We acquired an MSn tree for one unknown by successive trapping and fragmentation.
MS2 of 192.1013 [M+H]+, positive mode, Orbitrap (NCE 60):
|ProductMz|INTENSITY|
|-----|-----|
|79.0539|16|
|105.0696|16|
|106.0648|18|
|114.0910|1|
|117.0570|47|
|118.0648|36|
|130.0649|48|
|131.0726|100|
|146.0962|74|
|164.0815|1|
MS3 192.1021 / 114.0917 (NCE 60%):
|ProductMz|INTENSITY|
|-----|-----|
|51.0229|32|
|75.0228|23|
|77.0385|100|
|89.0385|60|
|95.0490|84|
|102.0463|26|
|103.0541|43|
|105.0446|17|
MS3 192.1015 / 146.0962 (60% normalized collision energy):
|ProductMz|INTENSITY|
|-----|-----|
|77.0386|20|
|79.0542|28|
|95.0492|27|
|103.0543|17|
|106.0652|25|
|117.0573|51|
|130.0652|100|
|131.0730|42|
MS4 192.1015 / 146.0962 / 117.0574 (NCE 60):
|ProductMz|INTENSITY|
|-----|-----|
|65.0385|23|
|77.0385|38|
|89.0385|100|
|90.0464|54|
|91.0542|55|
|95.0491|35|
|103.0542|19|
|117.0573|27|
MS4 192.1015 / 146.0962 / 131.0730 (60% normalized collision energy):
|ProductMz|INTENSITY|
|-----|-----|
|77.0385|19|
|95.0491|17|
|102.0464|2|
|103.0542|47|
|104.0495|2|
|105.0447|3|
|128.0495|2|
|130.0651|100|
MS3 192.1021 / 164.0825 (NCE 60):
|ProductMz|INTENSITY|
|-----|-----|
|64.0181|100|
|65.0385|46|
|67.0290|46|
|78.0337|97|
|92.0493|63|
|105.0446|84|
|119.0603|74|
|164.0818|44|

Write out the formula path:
C11H14NO2+, minus CH2O2 gives C10H12N+, minus C2H5 gives C8H7N+
C11H14NO2+, minus CH2O2 gives C10H12N+, minus CH3 gives C9H9N+
C11H14NO2+, minus CH2N gives C10H12O2+
formula: C11H13NO2
smiles: CC1CC(C(=O)O)c2ccccc2N1
